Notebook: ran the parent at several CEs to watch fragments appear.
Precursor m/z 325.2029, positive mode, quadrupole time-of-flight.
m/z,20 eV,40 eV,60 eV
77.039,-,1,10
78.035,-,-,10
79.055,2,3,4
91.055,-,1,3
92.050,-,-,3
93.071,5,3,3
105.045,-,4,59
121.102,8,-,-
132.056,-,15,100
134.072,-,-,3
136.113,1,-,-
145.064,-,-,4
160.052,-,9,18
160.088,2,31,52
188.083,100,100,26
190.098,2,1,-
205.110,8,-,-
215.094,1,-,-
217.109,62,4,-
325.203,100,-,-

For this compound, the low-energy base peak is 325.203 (C19H25N4O+) and the high-energy base peak is 132.056 (C7H6N3+).
{"adduct": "[M+H]+", "fragments": "217.109 C11H13N4O+, 188.083 C10H10N3O+, 160.088 C9H10N3+, 160.052 C8H6N3O+, 132.056 C7H6N3+, 78.035 C5H4N+, 77.039 C6H5+", "formula": "C19H24N4O", "smiles": "CCn1ncc2cc(C(=O)N3CC4(CCC4)C3C3CC3)c(C)nc21"}
